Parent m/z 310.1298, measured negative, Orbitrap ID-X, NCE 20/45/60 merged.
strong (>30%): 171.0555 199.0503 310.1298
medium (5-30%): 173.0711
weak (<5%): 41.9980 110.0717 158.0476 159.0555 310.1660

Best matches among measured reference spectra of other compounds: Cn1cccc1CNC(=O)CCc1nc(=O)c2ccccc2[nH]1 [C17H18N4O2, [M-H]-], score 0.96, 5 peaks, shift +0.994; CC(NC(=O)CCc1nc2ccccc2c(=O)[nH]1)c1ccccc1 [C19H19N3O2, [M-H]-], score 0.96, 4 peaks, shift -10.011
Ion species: [M-H]-
Give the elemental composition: C16H17N5O2
Give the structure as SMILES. [nH]1c(CCC(=O)Nc2c(C)n[nH]c2C)nc(=O)c2ccccc12
